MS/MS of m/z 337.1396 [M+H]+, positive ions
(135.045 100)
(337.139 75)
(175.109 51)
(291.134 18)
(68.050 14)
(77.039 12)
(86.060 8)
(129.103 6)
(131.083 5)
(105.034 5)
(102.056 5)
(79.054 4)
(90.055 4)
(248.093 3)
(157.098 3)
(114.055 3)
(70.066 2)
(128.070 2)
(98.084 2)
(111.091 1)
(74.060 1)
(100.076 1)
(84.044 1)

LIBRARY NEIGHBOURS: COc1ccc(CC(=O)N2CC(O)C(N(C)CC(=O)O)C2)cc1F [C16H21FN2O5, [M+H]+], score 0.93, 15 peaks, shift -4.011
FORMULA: C16H20N2O6
SMILES: CN(CC(=O)O)C1CN(C(=O)Cc2ccc3c(c2)OCO3)CC1O
NAME: 2-{[(4R)-1-[2-(1,3-dioxaindan-5-yl)acetyl]-4-hydroxypyrrolidin-3-yl](methyl)amino}acetic acid
INSTRUMENT: Bruker timsTOF Pro 2
COLLISION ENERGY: stepped 20/40/60 eV
CCS: 175.9
